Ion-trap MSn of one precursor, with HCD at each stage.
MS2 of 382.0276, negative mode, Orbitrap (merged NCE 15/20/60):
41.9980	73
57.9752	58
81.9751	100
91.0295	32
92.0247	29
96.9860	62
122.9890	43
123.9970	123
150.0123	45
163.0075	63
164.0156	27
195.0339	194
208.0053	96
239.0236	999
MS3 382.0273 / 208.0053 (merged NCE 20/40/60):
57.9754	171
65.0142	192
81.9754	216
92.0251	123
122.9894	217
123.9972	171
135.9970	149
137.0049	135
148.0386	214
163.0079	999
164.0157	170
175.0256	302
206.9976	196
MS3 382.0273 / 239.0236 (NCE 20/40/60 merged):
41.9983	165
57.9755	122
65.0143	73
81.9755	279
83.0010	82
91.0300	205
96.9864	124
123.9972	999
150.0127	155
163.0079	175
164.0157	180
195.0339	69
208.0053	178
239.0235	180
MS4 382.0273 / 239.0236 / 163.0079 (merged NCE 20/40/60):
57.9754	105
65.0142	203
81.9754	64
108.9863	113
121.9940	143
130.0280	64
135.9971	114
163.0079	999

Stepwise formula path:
C13H12N5O5S2-, minus C5H5NO2S gives C8H7N4O3S-, minus C2H4O3 gives C6H3N4S-
1. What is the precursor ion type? [M-H]-
2. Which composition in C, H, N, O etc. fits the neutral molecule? C13H13N5O5S2
3. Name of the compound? ceftizoxime
4. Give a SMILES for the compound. CON=C(C(=O)NC1C(=O)N2C(C(=O)O)=CCSC12)c1csc(N)n1
